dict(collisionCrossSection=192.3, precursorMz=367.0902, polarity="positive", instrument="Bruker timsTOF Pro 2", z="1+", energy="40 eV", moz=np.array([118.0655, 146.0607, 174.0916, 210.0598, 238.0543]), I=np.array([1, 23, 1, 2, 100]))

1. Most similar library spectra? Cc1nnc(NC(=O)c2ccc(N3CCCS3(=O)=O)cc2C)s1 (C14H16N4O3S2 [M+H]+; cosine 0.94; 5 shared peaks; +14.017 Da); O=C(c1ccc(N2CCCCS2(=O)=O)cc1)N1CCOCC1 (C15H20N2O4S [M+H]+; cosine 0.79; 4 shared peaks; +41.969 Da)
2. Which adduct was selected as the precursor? [M+H]+
3. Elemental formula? C15H18N4O3S2
4. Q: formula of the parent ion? C15H19N4O3S2+
5. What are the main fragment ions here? 238.0543 C11H12NO3S+; 146.0607 C9H8NO+
6. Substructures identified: amide; aniline nitrogen; sulfonamide; benzene ring
7. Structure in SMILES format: CCc1nnc(NC(=O)c2ccc(N3CCCS3(=O)=O)cc2C)s1
